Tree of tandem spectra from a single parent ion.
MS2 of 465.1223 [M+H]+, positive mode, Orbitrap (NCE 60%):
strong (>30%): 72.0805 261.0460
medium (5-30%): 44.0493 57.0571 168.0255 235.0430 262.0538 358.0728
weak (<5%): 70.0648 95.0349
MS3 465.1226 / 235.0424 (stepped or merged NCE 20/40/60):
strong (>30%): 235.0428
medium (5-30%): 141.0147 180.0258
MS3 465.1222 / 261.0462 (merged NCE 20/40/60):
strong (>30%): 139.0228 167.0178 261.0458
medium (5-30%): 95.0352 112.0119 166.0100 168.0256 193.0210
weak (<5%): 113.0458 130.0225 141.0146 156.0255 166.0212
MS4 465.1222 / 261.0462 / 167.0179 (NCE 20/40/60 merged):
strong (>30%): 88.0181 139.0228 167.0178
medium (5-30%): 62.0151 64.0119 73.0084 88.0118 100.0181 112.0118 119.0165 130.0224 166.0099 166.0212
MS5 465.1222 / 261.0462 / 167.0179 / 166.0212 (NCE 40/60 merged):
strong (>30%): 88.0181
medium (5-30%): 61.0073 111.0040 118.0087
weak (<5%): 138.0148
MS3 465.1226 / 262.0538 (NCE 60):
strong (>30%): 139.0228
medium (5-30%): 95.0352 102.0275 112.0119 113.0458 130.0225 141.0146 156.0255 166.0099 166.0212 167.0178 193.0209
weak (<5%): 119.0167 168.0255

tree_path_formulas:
C18H19ClF5N6O+, minus C7H13ClF3N gives C11H6F2N5O+
Formula	C18H18ClF5N6O
Smiles	CNCCCOc1cc(F)c(-c2c(Cl)nc3ncnn3c2NC(C)C(F)(F)F)c(F)c1
Name	Cevipabulin
